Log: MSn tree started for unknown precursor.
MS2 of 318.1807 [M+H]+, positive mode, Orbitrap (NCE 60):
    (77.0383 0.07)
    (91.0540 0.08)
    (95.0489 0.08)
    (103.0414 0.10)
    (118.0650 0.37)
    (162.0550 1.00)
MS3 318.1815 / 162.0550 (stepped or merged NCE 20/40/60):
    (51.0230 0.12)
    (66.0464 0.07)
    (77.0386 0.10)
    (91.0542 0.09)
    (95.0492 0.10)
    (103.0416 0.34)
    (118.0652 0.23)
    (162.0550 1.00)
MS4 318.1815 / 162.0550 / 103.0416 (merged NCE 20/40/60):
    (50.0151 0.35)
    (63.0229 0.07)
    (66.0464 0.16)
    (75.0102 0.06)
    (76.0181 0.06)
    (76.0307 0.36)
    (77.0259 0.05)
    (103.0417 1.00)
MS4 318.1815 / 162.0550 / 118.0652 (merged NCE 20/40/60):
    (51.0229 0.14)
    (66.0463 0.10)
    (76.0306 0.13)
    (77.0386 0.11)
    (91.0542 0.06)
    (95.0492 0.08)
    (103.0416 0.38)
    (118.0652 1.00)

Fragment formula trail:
C17H24N3O3+, minus C8H16N2O gives C9H8NO2+, minus C2H3O2 gives C7H5N+
C17H24N3O3+, minus C8H16N2O gives C9H8NO2+, minus CO2 gives C8H8N+
{"formula": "C17H23N3O3", "smiles": "C1CC(NCc2ccc3c(c2)oc(=O)n3C)CCC1NC(C)=O"}
